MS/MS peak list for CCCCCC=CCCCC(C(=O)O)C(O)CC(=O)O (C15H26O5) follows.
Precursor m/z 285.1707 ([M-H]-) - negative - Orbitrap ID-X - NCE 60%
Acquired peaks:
> 30 %: 41.0029 [C2HO-] / 43.0186 [C2H3O-]
5–30 %: 59.0135 [C2H3O2-] / 71.0135 [C3H3O2-] / 87.0084 [C3H3O3-]
≤ 5 %: 83.0499 [C5H7O-] / 181.1593 [C12H21O-] / 197.1542 [C12H21O2-]
